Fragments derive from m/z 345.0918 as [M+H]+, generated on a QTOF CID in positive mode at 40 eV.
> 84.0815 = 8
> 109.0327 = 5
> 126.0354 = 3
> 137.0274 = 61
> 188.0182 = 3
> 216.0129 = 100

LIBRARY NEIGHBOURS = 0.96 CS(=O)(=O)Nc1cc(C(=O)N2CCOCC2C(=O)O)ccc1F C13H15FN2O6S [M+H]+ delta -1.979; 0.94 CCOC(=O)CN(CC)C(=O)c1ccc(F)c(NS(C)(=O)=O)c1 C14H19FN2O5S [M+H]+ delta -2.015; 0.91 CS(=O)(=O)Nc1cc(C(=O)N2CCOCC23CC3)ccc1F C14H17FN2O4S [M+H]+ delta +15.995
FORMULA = C14H17FN2O5S
FRAGMENTS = 216.0129 C8H7FNO3S+, 188.0182 C7H7FNO2S+, 84.0815 C5H10N+
GROUPS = carboxylic acid; amide; aniline nitrogen; sulfonamide; benzene ring; pyrrolidine; aryl fluoride
SMILES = C1CCN(C(=O)c2ccc(F)c(NS(C)(=O)=O)c2)C1(C)C(=O)O
